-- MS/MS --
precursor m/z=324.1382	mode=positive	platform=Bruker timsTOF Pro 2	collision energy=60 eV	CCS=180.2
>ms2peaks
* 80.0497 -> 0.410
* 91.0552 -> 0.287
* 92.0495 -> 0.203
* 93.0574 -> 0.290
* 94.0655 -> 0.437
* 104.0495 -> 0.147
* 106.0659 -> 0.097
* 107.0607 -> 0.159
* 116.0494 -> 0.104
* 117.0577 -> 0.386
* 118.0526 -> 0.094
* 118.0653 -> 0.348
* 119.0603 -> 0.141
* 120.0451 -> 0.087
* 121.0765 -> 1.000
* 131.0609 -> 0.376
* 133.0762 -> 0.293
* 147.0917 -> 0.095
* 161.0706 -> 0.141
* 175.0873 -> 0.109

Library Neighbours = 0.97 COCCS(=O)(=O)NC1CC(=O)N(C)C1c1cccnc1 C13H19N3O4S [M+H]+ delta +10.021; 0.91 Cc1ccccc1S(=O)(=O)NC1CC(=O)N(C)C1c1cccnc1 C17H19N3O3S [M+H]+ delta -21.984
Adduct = [M+H]+
Formula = C15H21N3O3S
Smiles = CN1C(=O)CC(NS(=O)(=O)CCC2CC2)C1c1cccnc1
